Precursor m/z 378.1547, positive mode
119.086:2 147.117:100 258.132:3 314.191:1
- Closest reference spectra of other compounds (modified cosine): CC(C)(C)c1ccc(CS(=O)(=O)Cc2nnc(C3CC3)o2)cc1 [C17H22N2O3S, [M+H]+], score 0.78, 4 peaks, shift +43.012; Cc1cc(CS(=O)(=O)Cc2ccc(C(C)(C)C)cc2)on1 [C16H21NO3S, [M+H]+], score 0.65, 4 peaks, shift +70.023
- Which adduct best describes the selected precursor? [M+H]+
- Formula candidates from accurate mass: C10H20ClF4N9 (+2.1 ppm), C20H24FNO3S (+3.5 ppm), C12H28FN3O5S2 (+5.3 ppm), C11H23F3N5O4P (+9.1 ppm), C14H21F2N5O5 (-9.7 ppm); 92 CHNOPSFCl formulas within 10 ppm
- What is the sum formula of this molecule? C20H24FNO3S
- Major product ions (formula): 147.117 C11H15+
- The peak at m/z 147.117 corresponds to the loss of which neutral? C9H10FNO3S
- Moieties: amide, sulfone, benzene ring, aryl fluoride
- SMILES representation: CC(C(=O)Nc1ccccc1F)S(=O)(=O)Cc1ccc(C(C)(C)C)cc1
- Compound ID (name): 2-[(4-tert-butylphenyl)methanesulfonyl]-N-(2-fluorophenyl)propanamide
- Instrument: Bruker timsTOF Pro 2
- Which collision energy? 20 eV
- Collision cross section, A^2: 181.4
